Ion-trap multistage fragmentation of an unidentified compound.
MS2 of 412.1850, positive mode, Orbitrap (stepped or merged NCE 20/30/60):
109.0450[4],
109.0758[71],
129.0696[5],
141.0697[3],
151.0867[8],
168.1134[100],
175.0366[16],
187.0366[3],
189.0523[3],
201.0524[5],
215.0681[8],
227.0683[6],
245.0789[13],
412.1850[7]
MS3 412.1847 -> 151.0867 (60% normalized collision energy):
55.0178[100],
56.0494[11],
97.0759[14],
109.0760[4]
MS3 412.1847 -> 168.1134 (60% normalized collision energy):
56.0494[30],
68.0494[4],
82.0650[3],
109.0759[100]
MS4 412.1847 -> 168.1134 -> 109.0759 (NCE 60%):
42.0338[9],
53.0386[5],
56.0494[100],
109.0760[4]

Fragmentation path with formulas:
C20H25F3N3O3+ -(C12H14F3NO2)-> C8H11N2O+
C20H25F3N3O3+ -(C12H11F3O2)-> C8H14N3O+ -(C2H5NO)-> C6H9N2+
adduct	[M+H]+
formula	C20H24F3N3O3
name	3-(1,5-dimethyl-1H-pyrazol-4-yl)-N-{4-[3-(trifluoromethoxy)phenyl]oxan-4-yl}propanamide
smiles	Cc1c(CCC(=O)NC2(c3cccc(OC(F)(F)F)c3)CCOCC2)cnn1C
